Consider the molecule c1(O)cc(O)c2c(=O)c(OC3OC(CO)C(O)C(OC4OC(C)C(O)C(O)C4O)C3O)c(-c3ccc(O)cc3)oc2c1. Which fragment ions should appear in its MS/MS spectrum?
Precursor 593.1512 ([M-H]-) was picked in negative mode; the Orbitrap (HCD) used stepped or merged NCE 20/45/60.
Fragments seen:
151.0036 | 3 (C7H3O4-)
163.0037 | 4 (C8H3O4-)
185.0607 | 3
187.0399 | 4
211.0397 | 3
213.0552 | 3
227.0345 | 35
229.0499 | 20
239.0343 | 3 (C14H7O4-)
241.0499 | 3 (C14H9O4-)
255.0290 | 73 (C14H7O5-)
256.0367 | 5 (C14H8O5-)
257.0447 | 11 (C14H9O5-)
284.0312 | 100 (C15H8O6-)
285.0391 | 99 (C15H9O6-)
593.1500 | 16 (C27H29O15-)
